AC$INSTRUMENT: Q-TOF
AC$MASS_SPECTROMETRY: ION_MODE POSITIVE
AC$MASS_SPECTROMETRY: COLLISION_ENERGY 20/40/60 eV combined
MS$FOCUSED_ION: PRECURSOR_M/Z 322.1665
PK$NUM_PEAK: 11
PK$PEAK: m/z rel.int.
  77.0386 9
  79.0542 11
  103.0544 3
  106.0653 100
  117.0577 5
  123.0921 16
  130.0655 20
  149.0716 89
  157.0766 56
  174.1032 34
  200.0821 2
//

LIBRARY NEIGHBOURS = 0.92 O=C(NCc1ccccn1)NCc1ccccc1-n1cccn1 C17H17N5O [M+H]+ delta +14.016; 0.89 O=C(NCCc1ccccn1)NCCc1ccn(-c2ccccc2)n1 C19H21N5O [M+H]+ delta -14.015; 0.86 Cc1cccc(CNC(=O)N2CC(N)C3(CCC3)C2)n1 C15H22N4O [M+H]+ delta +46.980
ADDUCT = [M+H]+
FORMULA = C18H19N5O
FRAGMENTS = 174.1032 C10H12N3+; 157.0766 C10H9N2+; 149.0716 C8H9N2O+; 123.0921 C7H11N2+; 106.0653 C7H8N+
GROUPS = urea, benzene ring, pyridine, pyrazole
SMILES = c1ccc(C)c(CNC(=O)NCc2ccccc2-n2cccn2)n1
